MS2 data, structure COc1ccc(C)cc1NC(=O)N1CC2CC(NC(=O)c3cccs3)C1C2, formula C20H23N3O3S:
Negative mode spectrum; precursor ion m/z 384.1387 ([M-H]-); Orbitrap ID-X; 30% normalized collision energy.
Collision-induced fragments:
dominant [over 30%]: [136.0761 [C8H10NO-]	121.0527 [C7H7NO-]	41.9980 [CNO-]]
intermediate [5 to 30%]: [384.1390 [C20H22N3O3S-]	44.9976	300.1352 [C16H18N3O3-]	82.9955 [C4H3S-]	148.0398 [C8H6NO2-]]
